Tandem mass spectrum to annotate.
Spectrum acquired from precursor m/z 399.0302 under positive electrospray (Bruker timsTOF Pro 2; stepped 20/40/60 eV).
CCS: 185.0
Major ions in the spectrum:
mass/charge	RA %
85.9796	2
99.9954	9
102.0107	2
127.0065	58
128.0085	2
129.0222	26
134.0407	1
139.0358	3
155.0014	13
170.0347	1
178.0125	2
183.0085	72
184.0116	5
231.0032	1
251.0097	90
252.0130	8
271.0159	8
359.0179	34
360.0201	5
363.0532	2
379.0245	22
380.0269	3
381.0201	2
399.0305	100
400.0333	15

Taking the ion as [M+H]+, the neutral mass is 399.0302 - 1.0073 = 398.0229 Da.
Elemental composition C16H10ClF3N4OS (+3.3 ppm, RDBE 12), picked from 249 formulas within 10 ppm.
Peak-by-peak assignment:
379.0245 C16H10ClF2N4OS+, loss of hydrogen fluoride (FH)
359.0179 C16H9ClFN4OS+, loss of F2H2
155.0014 C6H4ClN2O+, loss of C10H7F3N2S
Fragmentation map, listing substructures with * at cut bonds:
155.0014 *C(=O)c1nc(C)ncc1Cl
Taken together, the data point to 5-chloro-2-methyl-N-{4-[2-(trifluoromethyl)phenyl]-1,3-thiazol-2-yl}pyrimidine-4-carboxamide (C16H10ClF3N4OS; Cc1ncc(Cl)c(C(=O)Nc2nc(-c3ccccc3C(F)(F)F)cs2)n1).
